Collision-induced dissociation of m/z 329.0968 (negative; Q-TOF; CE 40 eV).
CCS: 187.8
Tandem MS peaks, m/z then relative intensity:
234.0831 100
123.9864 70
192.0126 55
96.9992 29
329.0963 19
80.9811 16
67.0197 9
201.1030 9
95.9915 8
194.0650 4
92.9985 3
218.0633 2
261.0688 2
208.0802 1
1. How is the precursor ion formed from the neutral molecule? [M-H]-
2. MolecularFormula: C17H18N2O3S
3. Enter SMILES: O=C(Nc1ccc(C(=O)NC(C2CC2)C2CC2)s1)c1ccco1
